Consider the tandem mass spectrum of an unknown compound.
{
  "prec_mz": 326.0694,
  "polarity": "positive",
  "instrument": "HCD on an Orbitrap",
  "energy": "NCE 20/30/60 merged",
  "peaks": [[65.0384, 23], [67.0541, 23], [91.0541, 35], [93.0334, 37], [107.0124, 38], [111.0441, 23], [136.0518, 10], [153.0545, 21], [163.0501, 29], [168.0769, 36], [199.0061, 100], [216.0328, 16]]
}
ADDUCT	[M+H]+
FORMULA	C14H15NO6S
GROUPS	carboxylic acid, sulfonamide, benzene ring
SMILES	O=C(O)C1C=CC(NS(=O)(=O)c2ccc3c(c2)OCCO3)C1
